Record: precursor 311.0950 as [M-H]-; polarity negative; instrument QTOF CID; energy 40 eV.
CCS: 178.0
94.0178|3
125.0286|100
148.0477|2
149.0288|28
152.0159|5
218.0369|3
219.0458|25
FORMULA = C16H13FN4O2
FRAGMENTS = 152.0159 C7H3FNO2-, 94.0178 C4H2N2O-
SMILES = O=C(Nc1ccc(OCc2ccccn2)c(F)c1)c1cc[nH]n1
